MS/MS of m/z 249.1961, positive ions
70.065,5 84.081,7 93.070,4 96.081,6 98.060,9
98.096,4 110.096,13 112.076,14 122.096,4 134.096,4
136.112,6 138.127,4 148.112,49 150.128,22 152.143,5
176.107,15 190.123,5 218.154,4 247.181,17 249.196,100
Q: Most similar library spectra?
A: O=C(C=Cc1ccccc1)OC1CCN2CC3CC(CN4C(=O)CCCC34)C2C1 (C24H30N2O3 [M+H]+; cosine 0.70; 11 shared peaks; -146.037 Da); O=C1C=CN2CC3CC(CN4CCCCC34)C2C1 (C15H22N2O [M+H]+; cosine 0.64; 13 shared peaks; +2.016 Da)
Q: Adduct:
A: [M+H]+
Q: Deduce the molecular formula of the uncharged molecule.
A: C15H24N2O
Q: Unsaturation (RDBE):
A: 5
Q: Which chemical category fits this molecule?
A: Alkaloids and derivatives > Lupin alkaloids > Matrine alkaloids
Q: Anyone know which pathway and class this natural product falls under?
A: Alkaloids > Lysine alkaloids > Quinolizidine alkaloids
Q: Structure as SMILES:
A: O=C1CCCC2C3CCCN4CCCC(CN12)C34
Q: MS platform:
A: Orbitrap ID-X
Q: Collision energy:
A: NCE 60%
